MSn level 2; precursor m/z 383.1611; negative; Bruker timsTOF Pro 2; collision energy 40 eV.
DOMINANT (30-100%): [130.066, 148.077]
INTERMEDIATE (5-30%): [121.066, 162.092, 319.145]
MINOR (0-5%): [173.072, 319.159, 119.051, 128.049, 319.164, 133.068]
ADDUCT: [M+HCOO]-
FORMULA: C20H22N2O3
PRECURSOR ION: C21H23N2O5-
FRAGMENTS: 319.145 C20H19N2O2-; 162.092 C10H12NO-; 148.077 C9H10NO-; 130.066 C9H8N-; 121.066 C8H9O-
SMILES: CC(NC(=O)NC1c2ccccc2CC1O)C1COc2ccccc21
NAME: 1-[1-(2,3-dihydro-1-benzofuran-3-yl)ethyl]-3-[(1R,2S)-2-hydroxy-2,3-dihydro-1H-inden-1-yl]urea
